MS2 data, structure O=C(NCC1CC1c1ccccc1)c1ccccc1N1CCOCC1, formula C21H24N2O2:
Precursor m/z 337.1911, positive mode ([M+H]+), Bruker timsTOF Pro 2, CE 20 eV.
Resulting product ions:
131.0862 = 2 C10H11+; 144.0818 = 8 C10H10N+; 190.0871 = 100 C11H12NO2+; 337.1915 = 70 C21H25N2O2+
